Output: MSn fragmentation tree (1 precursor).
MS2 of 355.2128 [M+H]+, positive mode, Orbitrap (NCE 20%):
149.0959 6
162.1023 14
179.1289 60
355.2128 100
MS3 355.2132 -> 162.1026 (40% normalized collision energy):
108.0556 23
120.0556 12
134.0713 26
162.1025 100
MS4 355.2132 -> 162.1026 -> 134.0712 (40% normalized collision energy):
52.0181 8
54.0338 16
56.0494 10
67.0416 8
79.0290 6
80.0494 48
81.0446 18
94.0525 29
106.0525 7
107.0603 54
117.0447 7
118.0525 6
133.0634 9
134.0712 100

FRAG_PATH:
C20H27N4O2+ -(C11H15NO2)-> C9H12N3+ -(C2H4)-> C7H8N3+
Q: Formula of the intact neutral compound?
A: C20H26N4O2
Q: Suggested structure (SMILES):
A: CCC(C(=O)NC1CCCN(c2cccnn2)C1)c1ccc(OC)cc1
